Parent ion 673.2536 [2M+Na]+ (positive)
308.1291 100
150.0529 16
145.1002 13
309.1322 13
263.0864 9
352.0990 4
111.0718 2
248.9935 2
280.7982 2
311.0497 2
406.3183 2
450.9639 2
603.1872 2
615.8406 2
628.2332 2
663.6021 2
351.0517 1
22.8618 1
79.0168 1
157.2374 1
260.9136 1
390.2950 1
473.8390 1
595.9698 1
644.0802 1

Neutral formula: C19H19NO4. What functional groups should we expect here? carboxylic acid; amide; methoxy; benzene ring. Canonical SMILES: COc1cc(NC(=O)C2CC2c2cccc(C)c2)ccc1C(=O)O. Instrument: Bruker timsTOF Pro 2. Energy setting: 60 eV. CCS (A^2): 253.5.
